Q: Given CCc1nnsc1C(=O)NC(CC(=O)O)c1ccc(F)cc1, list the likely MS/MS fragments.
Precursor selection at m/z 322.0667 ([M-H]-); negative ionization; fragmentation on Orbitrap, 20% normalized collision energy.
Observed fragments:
322.0663, 789; 208.0408, 344; 190.1029, 88; 165.0351, 159; 128.0170, 147; 85.0112, 240; 68.0501, 76; 41.9981, 1000
